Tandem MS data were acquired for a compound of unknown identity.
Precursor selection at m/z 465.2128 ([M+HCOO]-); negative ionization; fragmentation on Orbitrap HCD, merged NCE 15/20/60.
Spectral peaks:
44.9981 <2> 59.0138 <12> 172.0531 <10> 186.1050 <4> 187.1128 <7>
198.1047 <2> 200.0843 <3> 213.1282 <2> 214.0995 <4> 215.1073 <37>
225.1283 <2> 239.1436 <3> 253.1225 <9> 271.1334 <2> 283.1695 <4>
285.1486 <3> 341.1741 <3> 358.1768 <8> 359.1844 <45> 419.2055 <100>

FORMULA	C23H32O7
SMILES	COC(=O)C1(C)CCC(O)C2(C)c3cc(O)c(C(C)C)cc3C(O)C(OC(C)=O)C12
